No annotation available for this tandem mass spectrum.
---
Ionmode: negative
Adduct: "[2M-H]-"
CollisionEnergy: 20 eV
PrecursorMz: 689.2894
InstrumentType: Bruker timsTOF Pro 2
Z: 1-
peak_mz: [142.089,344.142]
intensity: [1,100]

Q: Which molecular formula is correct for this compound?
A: C18H20FN3O3
Q: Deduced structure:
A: O=C(Cc1ccn(-c2ccc(F)cc2)n1)NC1(C(=O)O)CCCCC1
